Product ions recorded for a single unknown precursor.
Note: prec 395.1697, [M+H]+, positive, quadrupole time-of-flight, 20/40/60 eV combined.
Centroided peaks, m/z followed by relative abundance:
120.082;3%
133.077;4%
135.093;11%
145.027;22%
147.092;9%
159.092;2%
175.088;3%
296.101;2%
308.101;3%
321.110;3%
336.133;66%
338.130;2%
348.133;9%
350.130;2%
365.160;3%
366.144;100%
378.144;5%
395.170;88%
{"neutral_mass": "394.1617", "precursor_ion": "C19H22F3N4O2+", "fragments": "378.144 C19H19F3N3O2+; 366.144 C18H19F3N3O2+; 365.160 C18H20F3N4O+; 348.133 C18H17F3N3O+; 336.133 C17H17F3N3O+; 145.027 C7H4F3+", "neutral_losses": "H3N (ammonia) to 378.144, CH2O (formaldehyde) to 365.160", "formula": "C19H21F3N4O2", "rdbe": "10", "groups": "amide; secondary amine; benzene ring; imidazole; aryl fluoride", "smiles": "O=C(Cn1cnc2c1CCNC21CCOCC1)NCc1c(F)cc(F)cc1F"}
